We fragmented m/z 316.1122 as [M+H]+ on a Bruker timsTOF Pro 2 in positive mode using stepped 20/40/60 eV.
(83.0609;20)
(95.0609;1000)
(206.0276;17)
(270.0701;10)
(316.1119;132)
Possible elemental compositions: C16H17N3O2S (+2.5 ppm), C8H22ClN7S2 (-5.5 ppm), C11H23FNO4PS (-6.4 ppm); 49 CHNOPSFCl formulas within 10 ppm
Formula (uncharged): C16H17N3O2S
Exercise: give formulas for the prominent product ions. 95.0609 C5H7N2+
How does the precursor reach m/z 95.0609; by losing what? C11H11NO2S
What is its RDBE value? 10
Give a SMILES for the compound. CCOC(=O)c1cc2cc(NCc3nccn3C)ccc2s1
